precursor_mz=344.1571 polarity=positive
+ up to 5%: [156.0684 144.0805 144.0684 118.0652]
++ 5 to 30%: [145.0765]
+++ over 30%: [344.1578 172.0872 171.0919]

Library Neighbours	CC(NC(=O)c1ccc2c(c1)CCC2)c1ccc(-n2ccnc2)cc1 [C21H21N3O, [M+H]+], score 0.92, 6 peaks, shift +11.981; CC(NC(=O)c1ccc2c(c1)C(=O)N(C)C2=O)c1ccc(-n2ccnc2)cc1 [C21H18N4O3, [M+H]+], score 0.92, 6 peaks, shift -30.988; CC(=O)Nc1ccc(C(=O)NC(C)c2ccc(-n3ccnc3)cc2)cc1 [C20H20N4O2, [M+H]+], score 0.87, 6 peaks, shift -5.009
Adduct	[M+H]+
Formula	C19H19F2N3O
Smiles	CC(NCc1cccc(OC(F)F)c1)c1ccc(-n2ccnc2)cc1
Name	{[3-(difluoromethoxy)phenyl]methyl}({1-[4-(1H-imidazol-1-yl)phenyl]ethyl})amine
Instrument	Bruker timsTOF Pro 2
Collision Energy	20/40/60 eV combined
Ccs	173.9
